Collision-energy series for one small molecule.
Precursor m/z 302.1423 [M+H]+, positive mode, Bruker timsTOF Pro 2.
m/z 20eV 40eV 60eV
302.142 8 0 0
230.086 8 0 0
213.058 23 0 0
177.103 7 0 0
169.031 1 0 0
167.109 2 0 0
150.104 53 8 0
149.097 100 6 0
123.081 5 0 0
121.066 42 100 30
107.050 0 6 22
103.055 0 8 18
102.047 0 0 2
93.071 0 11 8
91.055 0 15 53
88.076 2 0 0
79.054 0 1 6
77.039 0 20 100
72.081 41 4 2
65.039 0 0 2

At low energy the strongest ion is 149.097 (C10H13O+), but at high energy 77.039 (C6H5+) outgrows it.
FRAGMENTS: 213.058 C10H13O3S+, 150.104 C10H14O+, 149.097 C10H13O+, 121.066 C8H9O+, 103.055 C8H7+, 93.071 C7H9+, 91.055 C7H7+, 77.039 C6H5+
FORMULA: C14H23NO4S
SMILES: OCC(CC)NS(=O)(=O)c1cc(OCC)c(C)cc1C
